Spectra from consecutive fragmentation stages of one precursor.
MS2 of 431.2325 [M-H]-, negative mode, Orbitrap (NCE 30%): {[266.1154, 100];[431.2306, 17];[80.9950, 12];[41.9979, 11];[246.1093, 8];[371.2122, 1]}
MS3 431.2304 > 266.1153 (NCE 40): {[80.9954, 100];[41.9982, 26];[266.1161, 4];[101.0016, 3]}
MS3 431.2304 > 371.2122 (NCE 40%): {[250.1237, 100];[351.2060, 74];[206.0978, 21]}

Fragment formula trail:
C22H31F4N2O2- -(C2H4O2)-> C20H27F4N2-
What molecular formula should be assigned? C22H32F4N2O2. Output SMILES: CC(NC(=O)C(F)(F)C(F)(F)C(=O)NC(C)C1CC2CCC1C2)C1CC2CCC1C2.
